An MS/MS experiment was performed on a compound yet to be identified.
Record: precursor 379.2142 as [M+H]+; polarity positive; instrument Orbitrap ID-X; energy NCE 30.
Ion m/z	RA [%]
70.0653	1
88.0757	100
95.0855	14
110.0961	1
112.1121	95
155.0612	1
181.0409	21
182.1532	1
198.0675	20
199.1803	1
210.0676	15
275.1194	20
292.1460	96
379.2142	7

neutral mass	378.2067
precursor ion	C19H28FN4O3+
fragments	292.1460 C15H19FN3O2+; 275.1194 C15H16FN2O2+; 210.0676 C9H9FN3O2+; 198.0675 C8H9FN3O2+; 181.0409 C8H6FN2O2+; 112.1121 C7H14N+; 95.0855 C7H11+; 88.0757 C4H10NO+
formula	C19H27FN4O3
groups	amide, tertiary amine, urea, benzene ring, morpholine, aryl fluoride
smiles	NC(=O)c1ccc(F)c(NC(=O)NCC2(N3CCOCC3)CCCCC2)c1
